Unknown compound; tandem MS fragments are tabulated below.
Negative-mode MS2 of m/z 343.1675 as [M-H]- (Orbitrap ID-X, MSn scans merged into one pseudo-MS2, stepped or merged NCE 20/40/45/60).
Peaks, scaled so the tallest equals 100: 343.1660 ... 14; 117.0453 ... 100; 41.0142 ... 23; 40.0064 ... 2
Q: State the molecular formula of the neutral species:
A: C20H20N6
Q: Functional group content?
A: aniline nitrogen, benzene ring, pyrazole, pyrimidine
Q: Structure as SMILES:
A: Cc1ccc(Nc2nc(Nc3ccccc3)nc3c2cnn3C)c(C)c1
